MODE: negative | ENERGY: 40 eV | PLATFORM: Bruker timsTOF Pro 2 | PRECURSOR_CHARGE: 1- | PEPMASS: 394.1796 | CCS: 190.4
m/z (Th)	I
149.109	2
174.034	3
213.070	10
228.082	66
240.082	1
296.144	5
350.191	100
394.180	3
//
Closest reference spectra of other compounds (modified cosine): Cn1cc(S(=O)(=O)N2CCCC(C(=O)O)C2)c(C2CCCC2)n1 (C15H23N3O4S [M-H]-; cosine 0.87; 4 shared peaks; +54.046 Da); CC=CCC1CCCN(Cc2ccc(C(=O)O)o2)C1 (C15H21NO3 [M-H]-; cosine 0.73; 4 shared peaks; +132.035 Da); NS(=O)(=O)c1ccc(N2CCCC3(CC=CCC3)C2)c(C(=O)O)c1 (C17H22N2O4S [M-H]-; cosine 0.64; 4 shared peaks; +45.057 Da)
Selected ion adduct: [M-H]-
So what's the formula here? C19H29N3O4S
Which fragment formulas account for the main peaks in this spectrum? 350.191 C18H28N3O2S-, 296.144 C14H22N3O2S-, 213.070 C9H13N2O2S-
Detected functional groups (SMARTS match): carboxylic acid; sulfonamide; pyrrolidine; imidazole
Write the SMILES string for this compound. CCc1nc(S(=O)(=O)N2CC(C(=O)O)C(C3CCCC3)C2)cn1CC1CC1
